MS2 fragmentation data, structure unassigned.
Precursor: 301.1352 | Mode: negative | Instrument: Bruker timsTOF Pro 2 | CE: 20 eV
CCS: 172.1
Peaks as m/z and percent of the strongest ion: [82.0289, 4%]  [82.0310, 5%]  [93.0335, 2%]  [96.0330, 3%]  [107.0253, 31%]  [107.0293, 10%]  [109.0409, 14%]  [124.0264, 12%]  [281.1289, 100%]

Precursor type [M-H]-; M(neutral) = 301.1352 + 1.0073 = 302.1425 Da.
Taking C17H19FN2O2 from the 33 candidates at 10 ppm (-1.9 ppm error, RDBE 9).
Consistent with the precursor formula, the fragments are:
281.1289 C17H17N2O2-, loss of hydrogen fluoride (FH)
124.0264 C5H4N2O2-, loss of C12H14F
109.0409 C5H5N2O-, loss of C12H13FO
107.0293 C7H4F-, loss of C10H14N2O2
107.0253 C5H3N2O-, loss of C12H15FO
82.0289 C4H4NO-, loss of C13H14FNO
Putative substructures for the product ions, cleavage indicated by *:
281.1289 *c1ccccc1C(NC(=O)Cc1ccon1)C1CCCC1
124.0264 *NC(=O)Cc1ccon1
107.0293 *C(*)c1ccccc1F
82.0289 *Cc1ccon1
The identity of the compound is C1CCCC1C(NC(=O)Cc1ccon1)c1ccccc1F, formula C17H19FN2O2.
